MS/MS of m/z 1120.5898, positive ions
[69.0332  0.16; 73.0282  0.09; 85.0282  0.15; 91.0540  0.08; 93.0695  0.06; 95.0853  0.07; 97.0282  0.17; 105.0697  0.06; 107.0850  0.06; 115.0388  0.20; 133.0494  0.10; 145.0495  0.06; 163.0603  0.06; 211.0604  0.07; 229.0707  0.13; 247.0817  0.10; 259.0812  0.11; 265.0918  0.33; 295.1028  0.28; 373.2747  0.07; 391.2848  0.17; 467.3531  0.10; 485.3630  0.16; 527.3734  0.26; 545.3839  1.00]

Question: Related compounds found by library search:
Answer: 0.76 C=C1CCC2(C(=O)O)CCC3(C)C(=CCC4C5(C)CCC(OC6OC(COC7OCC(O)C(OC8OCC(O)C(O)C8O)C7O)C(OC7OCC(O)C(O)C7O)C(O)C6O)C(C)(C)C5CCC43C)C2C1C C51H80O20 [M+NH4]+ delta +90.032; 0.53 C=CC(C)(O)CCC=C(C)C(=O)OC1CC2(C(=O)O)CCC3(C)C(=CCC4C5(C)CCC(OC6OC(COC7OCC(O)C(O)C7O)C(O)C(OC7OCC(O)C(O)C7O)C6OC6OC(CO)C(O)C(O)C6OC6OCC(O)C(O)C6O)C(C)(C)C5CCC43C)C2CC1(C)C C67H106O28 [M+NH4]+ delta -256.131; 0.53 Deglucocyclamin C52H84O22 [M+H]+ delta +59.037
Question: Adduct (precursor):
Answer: [M+NH4]+
Question: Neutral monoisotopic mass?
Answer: 1102.5560
Question: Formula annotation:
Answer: C54H86O23
Question: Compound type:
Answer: Lipids and lipid-like molecules > Prenol lipids > Triterpenoids
Question: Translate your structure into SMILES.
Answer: C=C(C)C(C)C1OC23CC4(CO2)C(CCC2C5(C)CCC(OC6OCC(O)C(OC7OC(CO)C(O)C(OC8OCC(O)C(O)C8O)C7O)C6OC6OC(CO)C(O)C6O)C(C)(C)C5CCC24C)C3C(C)(O)C1OC(C)=O
Question: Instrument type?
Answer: Orbitrap ID-X, MSn scans merged into one pseudo-MS2
Question: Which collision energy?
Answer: merged NCE 15/20/40/60
